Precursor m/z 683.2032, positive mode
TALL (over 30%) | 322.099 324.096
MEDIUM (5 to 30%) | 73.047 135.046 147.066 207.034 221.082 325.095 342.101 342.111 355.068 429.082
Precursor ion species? [2M+H]+
Neutral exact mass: 341.0987
Neutral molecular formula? C15H14F3N3O3
Which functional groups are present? carboxylic acid; amide; benzene ring; pyrazole; trifluoromethyl
2D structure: CCn1ncc(C(=O)NCc2cccc(C(=O)O)c2)c1C(F)(F)F
Title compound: 3-({[1-ethyl-5-(trifluoromethyl)-1H-pyrazol-4-yl]formamido}methyl)benzoic acid
Instrument: Bruker timsTOF Pro 2
Collision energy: 40 eV
Collision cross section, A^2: 241.2
